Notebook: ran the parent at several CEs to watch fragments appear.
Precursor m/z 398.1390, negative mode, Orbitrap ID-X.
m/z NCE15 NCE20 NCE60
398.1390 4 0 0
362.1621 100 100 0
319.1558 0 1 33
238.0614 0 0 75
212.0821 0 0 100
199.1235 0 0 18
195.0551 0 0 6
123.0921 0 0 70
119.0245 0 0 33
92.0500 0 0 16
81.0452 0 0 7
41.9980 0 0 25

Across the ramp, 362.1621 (C20H20N5O2-) is the base peak at the low end and 212.0821 (C12H10N3O-) at the high end.
1. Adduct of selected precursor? [M+Cl]-
2. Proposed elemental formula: C20H21N5O2
3. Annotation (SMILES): CC(C)(C)c1cc(C(=O)Nc2cccc(C(=O)Nc3ccncc3)c2)n[nH]1
